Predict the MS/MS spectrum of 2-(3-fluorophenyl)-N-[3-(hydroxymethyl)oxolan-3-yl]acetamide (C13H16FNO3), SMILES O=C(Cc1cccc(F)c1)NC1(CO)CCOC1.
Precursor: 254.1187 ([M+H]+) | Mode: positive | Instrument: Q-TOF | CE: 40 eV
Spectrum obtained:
ion at 83.0299, 4; ion at 83.0500, 6; ion at 100.0754, 3; ion at 109.0452, 100
CCS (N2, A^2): 153.2
